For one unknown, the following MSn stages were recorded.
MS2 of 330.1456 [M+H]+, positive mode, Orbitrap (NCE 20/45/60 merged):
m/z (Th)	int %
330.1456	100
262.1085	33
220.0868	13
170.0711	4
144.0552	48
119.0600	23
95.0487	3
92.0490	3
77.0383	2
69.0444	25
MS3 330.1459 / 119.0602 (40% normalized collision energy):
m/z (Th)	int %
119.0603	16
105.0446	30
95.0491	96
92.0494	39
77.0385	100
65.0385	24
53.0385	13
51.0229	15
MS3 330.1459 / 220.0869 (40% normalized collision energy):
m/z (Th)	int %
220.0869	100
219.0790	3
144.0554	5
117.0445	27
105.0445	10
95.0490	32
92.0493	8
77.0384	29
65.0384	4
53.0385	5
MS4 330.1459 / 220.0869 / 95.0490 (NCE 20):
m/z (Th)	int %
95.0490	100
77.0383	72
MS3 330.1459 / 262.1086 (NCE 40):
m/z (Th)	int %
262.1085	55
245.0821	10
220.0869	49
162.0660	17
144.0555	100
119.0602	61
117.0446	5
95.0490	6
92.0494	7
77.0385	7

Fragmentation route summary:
C18H16N7+, minus C3H4N2 gives C15H12N5+
Q: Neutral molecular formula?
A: C18H15N7
Q: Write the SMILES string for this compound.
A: c1ccc(Nc2nc(Nc3ccccc3)nc(-n3cccn3)n2)cc1
Q: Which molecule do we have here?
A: N~2~,N~4~-diphenyl-6-(1H-pyrazol-1-yl)-1,3,5-triazine-2,4-diamine
